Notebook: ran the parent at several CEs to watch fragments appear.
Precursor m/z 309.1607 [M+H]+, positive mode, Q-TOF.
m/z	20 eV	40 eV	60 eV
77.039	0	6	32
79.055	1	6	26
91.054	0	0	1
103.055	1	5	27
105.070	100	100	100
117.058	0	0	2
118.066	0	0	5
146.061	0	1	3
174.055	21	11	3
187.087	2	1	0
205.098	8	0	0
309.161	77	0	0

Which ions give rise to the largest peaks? 174.055 C10H8NO2+; 105.070 C8H9+; 103.055 C8H7+; 79.055 C6H7+; 77.039 C6H5+. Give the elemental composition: C19H20N2O2. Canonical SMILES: Cc1ccc(CN(C)C(=O)c2ccc3c(c2)CCC(=O)N3)cc1. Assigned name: N-methyl-N-[(4-methylphenyl)methyl]-2-oxo-1,2,3,4-tetrahydroquinoline-6-carboxamide.
